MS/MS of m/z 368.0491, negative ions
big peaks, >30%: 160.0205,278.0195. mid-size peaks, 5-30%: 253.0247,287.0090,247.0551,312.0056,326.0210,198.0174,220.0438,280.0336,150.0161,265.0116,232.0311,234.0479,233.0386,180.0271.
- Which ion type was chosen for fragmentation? [M-H]-
- Neutral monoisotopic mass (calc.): 369.0559
- Candidate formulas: C16H11F4N3OS (+1.3 ppm), C18H10ClF2N5 (-7.9 ppm), C15H19Cl2F2NOS (+8.5 ppm); 149 CHNOPSFCl formulas within 10 ppm
- Assigned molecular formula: C16H11F4N3OS
- Which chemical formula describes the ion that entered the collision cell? C16H10F4N3OS-
- Which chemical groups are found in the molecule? amide, benzene ring, pyridine, trifluoromethyl, aryl fluoride
- Molecular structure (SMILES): Cc1nsc2ncc(C(=O)NC(c3ccc(F)cc3)C(F)(F)F)cc12
- MS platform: Bruker timsTOF Pro 2
- CE: 60 eV
- Collision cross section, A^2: 179.9
